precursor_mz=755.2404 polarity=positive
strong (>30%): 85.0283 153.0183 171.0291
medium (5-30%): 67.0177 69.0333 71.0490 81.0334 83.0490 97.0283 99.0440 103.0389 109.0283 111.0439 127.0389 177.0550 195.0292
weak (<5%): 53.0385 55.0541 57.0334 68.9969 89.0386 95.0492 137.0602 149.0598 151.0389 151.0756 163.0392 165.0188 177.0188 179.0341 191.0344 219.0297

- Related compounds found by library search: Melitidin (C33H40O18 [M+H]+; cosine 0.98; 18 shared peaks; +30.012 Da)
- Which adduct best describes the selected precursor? [M+H]+
- Computed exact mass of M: 754.2320
- Top-ranked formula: C34H42O19
- Classification: Flavonoids / Flavonoid glycosides
- Structure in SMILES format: COc1cc(C2CC(=O)c3c(O)cc(OC4OC(COC(=O)CC(C)(O)CC(=O)O)C(O)C(O)C4OC4OC(C)C(O)C(O)C4O)cc3O2)ccc1O
- Instrument: Orbitrap ID-X
- Collision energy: NCE 60
